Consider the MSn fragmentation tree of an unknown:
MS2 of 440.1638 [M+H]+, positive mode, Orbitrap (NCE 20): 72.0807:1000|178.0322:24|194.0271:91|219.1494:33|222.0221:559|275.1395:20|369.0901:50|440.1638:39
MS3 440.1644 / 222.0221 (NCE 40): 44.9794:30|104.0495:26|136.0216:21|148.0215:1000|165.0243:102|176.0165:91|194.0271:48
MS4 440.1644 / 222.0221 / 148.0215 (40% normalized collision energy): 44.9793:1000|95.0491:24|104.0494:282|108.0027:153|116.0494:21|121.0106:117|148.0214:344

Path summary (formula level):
C23H26N3O4S+, minus C13H18N2O gives C10H8NO3S+, minus C2H2O3 gives C8H6NS+
Question: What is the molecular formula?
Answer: C23H25N3O4S
Question: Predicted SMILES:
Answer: O=C(NC(Cc1ccccc1)C(=O)N1CCCC1)C(O)C(O)c1nc2ccccc2s1
